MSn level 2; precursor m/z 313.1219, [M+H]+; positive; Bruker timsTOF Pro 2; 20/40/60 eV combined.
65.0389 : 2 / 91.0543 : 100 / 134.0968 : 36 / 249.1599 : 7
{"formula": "C14H20N2O4S", "fragments": "91.0543 C7H7+", "diagnostic_ions": "91.0543 = benzyl/tropylium", "groups": "amide, sulfonamide, benzene ring, morpholine", "smiles": "CC(NS(=O)(=O)Cc1ccccc1)C(=O)N1CCOCC1"}
